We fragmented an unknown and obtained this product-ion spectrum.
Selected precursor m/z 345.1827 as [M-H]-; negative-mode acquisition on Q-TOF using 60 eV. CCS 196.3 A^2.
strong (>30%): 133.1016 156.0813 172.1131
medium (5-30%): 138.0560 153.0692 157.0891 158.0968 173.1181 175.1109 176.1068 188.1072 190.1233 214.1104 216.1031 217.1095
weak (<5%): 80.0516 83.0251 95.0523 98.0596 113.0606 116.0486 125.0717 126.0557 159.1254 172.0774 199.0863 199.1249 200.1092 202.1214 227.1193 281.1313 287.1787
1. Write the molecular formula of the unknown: C19H26N2O4
2. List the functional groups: lactone, amide, benzene ring
3. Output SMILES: CC(C)(C)c1ccc(C(=O)NCC(=O)NC2C(=O)OCC2(C)C)cc1
